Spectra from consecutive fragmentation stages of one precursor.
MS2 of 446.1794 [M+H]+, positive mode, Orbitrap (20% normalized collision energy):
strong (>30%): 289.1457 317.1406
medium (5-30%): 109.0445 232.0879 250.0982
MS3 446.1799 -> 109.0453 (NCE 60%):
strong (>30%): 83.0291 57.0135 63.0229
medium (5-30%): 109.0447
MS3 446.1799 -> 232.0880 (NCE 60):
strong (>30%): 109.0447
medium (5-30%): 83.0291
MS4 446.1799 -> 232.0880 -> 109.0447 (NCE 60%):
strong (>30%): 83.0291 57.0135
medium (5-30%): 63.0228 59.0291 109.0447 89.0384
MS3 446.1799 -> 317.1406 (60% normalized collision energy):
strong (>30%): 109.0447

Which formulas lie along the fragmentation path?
C22H23F3N5O2+ -(C15H17F2N5O2)-> C7H6F+
C22H23F3N5O2+ -(C10H12F2N2O)-> C12H11FN3O+ -(C5H5N3O)-> C7H6F+
C22H23F3N5O2+ -(C6H5F2N)-> C16H18FN4O2+
{"formula": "C22H22F3N5O2", "smiles": "CCc1c(C(=O)N(CC)CC(=O)Nc2c(F)cccc2F)nnn1Cc1ccc(F)cc1"}
